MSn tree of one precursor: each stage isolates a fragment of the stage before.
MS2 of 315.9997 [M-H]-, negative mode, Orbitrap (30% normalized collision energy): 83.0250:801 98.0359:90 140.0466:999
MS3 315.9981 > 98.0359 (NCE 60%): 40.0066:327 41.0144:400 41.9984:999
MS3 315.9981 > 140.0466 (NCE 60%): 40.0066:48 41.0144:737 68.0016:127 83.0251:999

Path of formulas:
C11H11ClN3O2S2- -(C8H7ClOS2)-> C3H4N3O-
C11H11ClN3O2S2- -(C6H5ClS2)-> C5H6N3O2-
FORMULA	C11H12ClN3O2S2
SMILES	CC(=O)NC1=NN(C(C)=O)C(C)(c2ccc(Cl)s2)S1
